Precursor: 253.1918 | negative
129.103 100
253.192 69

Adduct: [M-H]-
Formula: C14H26N2O2
Smiles: CC(C)CNC(=O)CNC(=O)CC1CCCCC1
Name: 2-(2-cyclohexylacetamido)-N-(2-methylpropyl)acetamide
Instrument: Bruker timsTOF Pro 2
Collision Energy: 20/40/60 eV combined
Ccs: 169.6
